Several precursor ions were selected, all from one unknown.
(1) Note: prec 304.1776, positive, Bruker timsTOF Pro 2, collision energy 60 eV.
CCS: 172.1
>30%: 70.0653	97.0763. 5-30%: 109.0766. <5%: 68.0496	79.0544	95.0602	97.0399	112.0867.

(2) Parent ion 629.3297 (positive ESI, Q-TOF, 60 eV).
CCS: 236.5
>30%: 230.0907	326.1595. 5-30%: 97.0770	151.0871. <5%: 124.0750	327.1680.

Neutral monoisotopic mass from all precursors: 303.1703 from 304.1776 as [M+H]+, 303.1702 from 629.3297 as [2M+Na]+.
{"formula": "C15H21N5O2", "fragments": "from the [M+H]+ precursor, 109.0766 C6H9N2+, 97.0763 C5H9N2+, 70.0653 C4H8N+, 68.0496 C4H6N+", "smiles": "Cc1cc(C)n(CCC(=O)N2CCCC2c2noc(C)n2)n1"}
